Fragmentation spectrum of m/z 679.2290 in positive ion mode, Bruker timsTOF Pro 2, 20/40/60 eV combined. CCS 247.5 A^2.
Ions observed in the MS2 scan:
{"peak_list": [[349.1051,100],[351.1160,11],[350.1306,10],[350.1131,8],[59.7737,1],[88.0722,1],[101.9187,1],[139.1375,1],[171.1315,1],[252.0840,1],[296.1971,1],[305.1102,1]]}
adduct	[2M+Na]+
formula	C16H17ClN6
smiles	N#Cc1cnc(N2CCCC(c3nncn3C3CC3)C2)c(Cl)c1
